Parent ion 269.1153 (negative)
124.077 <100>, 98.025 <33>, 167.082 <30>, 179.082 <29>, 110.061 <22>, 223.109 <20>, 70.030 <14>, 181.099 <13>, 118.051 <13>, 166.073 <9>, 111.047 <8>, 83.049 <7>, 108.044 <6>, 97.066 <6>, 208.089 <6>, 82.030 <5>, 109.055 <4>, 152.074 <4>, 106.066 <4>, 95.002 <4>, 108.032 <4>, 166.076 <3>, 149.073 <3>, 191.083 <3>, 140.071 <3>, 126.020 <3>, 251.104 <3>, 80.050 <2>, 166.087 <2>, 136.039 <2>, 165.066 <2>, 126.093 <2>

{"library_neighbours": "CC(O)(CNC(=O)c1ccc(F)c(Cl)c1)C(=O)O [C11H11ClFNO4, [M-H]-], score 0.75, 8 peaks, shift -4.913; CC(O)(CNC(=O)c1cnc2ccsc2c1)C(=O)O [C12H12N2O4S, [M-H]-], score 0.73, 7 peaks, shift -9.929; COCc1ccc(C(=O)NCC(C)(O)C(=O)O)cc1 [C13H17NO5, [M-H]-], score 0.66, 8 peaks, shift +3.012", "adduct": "[M-H]-", "neutral_mass": "270.1216", "formula": "C12H18N2O5", "rdbe": "5", "groups": "carboxylic acid, amide, alcohol", "smiles": "Cc1noc(C(C)C)c1C(=O)NCC(C)(O)C(=O)O", "instrument": "Bruker timsTOF Pro 2", "collision_energy": "40 eV", "ccs": "162.9"}
